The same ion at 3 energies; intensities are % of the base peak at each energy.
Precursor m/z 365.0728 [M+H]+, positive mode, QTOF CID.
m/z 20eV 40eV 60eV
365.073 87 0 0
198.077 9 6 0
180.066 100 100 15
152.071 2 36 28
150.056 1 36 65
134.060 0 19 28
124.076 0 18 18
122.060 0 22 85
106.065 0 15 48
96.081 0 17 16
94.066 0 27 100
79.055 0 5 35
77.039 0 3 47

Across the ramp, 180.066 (C9H10NO3+) is the base peak at the low end and 94.066 (C6H8N+) at the high end.
1. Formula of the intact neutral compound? C17H17ClN2O3S
2. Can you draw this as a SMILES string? O=C(c1coc(C2CCOCC2)n1)N1CCSc2ccc(Cl)cc21
3. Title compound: 6-chloro-4-[2-(oxan-4-yl)-1,3-oxazole-4-carbonyl]-3,4-dihydro-2H-1,4-benzothiazine
